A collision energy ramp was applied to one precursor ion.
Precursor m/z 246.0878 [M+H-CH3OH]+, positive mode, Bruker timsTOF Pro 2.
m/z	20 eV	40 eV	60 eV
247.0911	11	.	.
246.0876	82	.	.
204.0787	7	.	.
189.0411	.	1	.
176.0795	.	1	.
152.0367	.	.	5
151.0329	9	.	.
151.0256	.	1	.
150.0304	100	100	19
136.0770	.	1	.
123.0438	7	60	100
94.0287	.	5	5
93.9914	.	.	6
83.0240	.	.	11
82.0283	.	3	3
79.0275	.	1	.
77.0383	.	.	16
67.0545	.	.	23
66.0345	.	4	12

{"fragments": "150.0304 C6H4N3O2+, 67.0545 C5H7+, 66.0345 C4H4N+", "formula": "C13H15N3O4", "smiles": "c1(-c2ccoc2)cc(C(=O)N2CC(O)CC2CO)[nH]n1"}
